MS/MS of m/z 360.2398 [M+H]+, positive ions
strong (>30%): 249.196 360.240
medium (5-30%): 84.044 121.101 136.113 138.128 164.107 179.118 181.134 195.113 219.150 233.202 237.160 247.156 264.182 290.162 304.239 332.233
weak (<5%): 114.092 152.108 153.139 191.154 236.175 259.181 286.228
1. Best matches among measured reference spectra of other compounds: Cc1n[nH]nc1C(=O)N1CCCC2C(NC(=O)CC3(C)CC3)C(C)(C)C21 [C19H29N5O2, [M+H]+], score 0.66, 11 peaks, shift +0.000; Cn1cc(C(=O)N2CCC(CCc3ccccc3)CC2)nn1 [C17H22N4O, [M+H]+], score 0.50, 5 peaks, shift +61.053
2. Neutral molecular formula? C19H29N5O2
3. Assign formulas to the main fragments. 249.196 C15H25N2O+; 237.160 C13H21N2O2+; 164.107 C10H14NO+
4. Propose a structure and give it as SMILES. Cc1n[nH]nc1C(=O)N1CCC2(CCCC2NC(=O)CC2CC2C)CC1
5. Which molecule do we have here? N-[8-(5-methyl-2H-1,2,3-triazole-4-carbonyl)-8-azaspiro[4.5]decan-1-yl]-2-(2-methylcyclopropyl)acetamide
6. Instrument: Bruker timsTOF Pro 2
7. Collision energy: 20 eV
8. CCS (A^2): 187.5
